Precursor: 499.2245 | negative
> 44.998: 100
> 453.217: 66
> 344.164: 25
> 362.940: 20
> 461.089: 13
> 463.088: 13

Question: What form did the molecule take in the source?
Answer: [M+HCOO]-
Question: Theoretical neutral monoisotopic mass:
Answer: 454.2256
Question: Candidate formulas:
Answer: C29H30N2O3 (+1.4 ppm), C28H35ClO3 (-2.6 ppm), C16H33Cl2FN10 (+2.7 ppm); 73 CHNOPSFCl formulas within 5 ppm
Question: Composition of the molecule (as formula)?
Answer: C29H30N2O3
Question: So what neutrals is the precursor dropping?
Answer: CH2O2 (formic acid from the adduct) to 453.217
Question: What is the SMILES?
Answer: Cc1ccc(C(NC(=O)Cc2ccc(OCc3c(C)noc3C)cc2)c2ccccc2)c(C)c1
Question: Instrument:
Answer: Orbitrap ID-X
Question: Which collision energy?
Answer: NCE 15
